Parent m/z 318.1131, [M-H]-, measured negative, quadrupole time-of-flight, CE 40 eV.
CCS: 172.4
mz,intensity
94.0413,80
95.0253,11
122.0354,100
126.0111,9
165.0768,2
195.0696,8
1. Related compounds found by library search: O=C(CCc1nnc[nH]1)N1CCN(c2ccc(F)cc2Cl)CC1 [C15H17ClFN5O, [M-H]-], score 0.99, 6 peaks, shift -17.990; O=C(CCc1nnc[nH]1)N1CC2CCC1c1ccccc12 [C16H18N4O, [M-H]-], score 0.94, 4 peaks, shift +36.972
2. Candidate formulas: C15H18ClN5O (+1.2 ppm), C10H23FNO7P (+2.4 ppm), C9H20ClF2N5O3 (-5.9 ppm); 51 CHNOPSFCl formulas within 10 ppm
3. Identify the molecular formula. C15H18ClN5O
4. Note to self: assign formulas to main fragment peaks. 126.0111 C6H5ClN-; 122.0354 C5H4N3O-; 94.0413 C4H4N3-
5. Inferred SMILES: O=C(CCc1nnc[nH]1)N1CCN(c2ccccc2Cl)CC1
